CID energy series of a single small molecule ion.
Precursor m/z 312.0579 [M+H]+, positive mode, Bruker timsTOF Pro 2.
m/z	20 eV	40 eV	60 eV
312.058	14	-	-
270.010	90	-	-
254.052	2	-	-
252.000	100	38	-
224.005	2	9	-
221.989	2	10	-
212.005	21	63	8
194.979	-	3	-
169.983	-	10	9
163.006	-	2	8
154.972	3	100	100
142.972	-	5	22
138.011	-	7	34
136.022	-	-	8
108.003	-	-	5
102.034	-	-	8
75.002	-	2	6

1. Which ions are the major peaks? 270.010 C10H9ClN3O2S+, 252.000 C10H7ClN3OS+, 212.005 C8H7ClN3S+
2. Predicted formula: C13H14ClN3O2S
3. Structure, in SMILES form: CC(C)OCC(=O)Nc1nsc(-c2ccccc2Cl)n1
4. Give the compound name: N-[5-(2-chlorophenyl)-1,2,4-thiadiazol-3-yl]-2-(propan-2-yloxy)acetamide
